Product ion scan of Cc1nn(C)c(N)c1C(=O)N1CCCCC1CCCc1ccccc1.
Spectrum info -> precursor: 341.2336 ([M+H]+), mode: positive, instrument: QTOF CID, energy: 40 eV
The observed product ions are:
91.0545 11 C7H7+
112.0874 3 C5H10N3+
117.0705 4 C9H9+
131.0859 6 C10H11+
137.0824 2 C6H9N4+
138.0669 100 C6H8N3O+
204.1752 9 C14H22N+
341.2339 11 C20H29N4O+
CCS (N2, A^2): 181.1
